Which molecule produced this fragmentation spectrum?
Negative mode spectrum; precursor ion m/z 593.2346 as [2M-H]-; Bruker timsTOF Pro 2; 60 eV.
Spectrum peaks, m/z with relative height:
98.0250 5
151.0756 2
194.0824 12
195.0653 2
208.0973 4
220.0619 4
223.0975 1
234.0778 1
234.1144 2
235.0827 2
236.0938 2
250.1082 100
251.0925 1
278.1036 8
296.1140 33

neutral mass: 297.1212
fragments: 296.1140 C14H18NO6-; 278.1036 C14H16NO5-; 250.1082 C13H16NO4-; 220.0619 C11H10NO4-; 208.0973 C11H14NO3-; 194.0824 C10H12NO3-; 98.0250 C4H4NO2-
formula: C14H19NO6
rdbe: 6
smiles: COc1cc(C(=O)NCC(C)(O)C(=O)O)cc(OC)c1C
